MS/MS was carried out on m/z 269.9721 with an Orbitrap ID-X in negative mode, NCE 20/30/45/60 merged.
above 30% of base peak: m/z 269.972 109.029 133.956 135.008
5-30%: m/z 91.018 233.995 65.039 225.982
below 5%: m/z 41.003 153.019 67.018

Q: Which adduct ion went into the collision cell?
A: [M-H]-
Q: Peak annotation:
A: 135.008 C7H3O3-; 133.956 C4H2Cl2N-; 109.029 C6H5O2-
Q: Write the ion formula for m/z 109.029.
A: C6H5O2-
Q: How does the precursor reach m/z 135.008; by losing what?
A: C4H3Cl2N
Q: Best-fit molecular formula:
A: C11H7Cl2NO3
Q: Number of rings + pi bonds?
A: 8
Q: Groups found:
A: ketone, phenol, benzene ring, aryl chloride
Q: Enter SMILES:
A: O=C(c1cc(Cl)c(Cl)[nH]1)c1c(O)cccc1O
Q: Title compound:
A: Pyoluteorin
Q: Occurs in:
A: Pseudomonas fluorescens, Pseudomonas aeruginosa
